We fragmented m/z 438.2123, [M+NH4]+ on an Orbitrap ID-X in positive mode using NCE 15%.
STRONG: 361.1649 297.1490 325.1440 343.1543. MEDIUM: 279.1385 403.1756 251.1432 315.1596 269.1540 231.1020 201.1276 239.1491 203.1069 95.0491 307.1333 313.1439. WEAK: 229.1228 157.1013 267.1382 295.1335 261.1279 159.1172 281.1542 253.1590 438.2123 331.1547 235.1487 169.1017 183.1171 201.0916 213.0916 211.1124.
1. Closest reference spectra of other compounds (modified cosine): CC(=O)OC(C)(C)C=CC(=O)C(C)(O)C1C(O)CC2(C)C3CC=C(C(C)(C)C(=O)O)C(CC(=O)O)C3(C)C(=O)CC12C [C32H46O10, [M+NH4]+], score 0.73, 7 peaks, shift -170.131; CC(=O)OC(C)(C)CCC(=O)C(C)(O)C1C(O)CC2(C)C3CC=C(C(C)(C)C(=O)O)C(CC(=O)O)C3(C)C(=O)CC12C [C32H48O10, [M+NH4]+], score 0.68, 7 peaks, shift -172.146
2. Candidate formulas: C22H28O8 (+0.1 ppm), C16H34Cl2N2O6 (-2.2 ppm), C15H25FN6O7 (+3.8 ppm), C21H31F3OS2 (+3.9 ppm); 75 CHNOPSFCl formulas within 5 ppm
3. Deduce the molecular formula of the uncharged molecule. C22H28O8
4. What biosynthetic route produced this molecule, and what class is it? Terpenoids > Diterpenoids
5. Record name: Teumarin
6. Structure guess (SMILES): CC(=O)OCC12C(O)CC(C)C3(CC(c4ccoc4)OC3=O)C1CC(O)CC21CO1
